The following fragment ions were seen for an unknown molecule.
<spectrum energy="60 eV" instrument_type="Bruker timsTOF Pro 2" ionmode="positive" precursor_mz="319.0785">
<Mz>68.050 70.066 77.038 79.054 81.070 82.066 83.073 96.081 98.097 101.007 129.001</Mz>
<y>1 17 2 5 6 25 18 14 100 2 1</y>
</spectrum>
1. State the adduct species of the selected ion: [M+H]+
2. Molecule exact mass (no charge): 318.0708
3. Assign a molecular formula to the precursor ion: C12H19N2O4S2+
4. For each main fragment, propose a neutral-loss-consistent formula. 98.097 C6H12N+; 96.081 C6H10N+; 83.073 C5H9N+; 82.066 C5H8N+; 70.066 C4H8N+
5. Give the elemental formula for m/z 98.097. C6H12N+
6. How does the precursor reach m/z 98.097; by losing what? C6H7NO4S2
7. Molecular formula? C12H18N2O4S2
8. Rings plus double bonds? 5
9. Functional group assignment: ester; methoxy; secondary amine; sulfonamide; piperidine; thiophene
10. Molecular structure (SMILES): COC(=O)c1ccc(S(=O)(=O)NC2CCCNC2C)s1
